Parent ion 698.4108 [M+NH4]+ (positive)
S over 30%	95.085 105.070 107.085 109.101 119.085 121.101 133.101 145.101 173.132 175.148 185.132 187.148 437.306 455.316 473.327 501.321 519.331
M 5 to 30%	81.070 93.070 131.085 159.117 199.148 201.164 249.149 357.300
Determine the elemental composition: C36H56O12. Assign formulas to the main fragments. 501.321 C30H45O6+; 473.327 C29H45O5+; 455.316 C29H43O4+; 145.101 C11H13+; 119.085 C9H11+. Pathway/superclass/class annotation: Terpenoids / Triterpenoids / Oleanane triterpenoids. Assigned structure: CC1(C)CCC2(C(=O)OC3OC(CO)C(O)C(O)C3O)CCC3(C)C(=CCC4C5(C)CC(O)C(O)C(C)(C(=O)O)C5CCC43C)C2C1O. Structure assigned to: Bartogenic acid 28-O-b-D-glucopyranosyl. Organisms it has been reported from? Quercus robur, Barringtonia acutangula. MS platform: Orbitrap ID-X. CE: NCE 15/20/60 merged.
